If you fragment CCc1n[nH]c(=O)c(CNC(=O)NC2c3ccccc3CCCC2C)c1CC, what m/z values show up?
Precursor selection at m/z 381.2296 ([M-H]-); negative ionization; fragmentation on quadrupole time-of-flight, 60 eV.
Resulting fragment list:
- 151.0877 | 100
- 180.1147 | 73
- 164.0960 | 18
- 163.0881 | 16
- 136.0646 | 12
- 178.0979 | 5
CCS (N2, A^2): 198.0
